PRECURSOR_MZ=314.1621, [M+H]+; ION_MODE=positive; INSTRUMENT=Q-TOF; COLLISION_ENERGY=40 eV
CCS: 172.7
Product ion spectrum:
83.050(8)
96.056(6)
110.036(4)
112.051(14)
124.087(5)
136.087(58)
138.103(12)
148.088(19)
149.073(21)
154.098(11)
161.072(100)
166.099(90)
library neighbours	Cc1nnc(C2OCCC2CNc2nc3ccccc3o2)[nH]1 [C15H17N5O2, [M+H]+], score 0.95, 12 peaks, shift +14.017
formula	C16H19N5O2
fragments	166.099 C8H12N3O+; 161.072 C9H9N2O+; 154.098 C7H12N3O+; 148.088 C8H10N3+; 138.103 C7H12N3+; 136.087 C7H10N3+; 112.051 C4H6N3O+; 83.050 C5H7O+
smiles	Cc1ccc2oc(NCC3CCOC3c3nnc(C)[nH]3)nc2c1
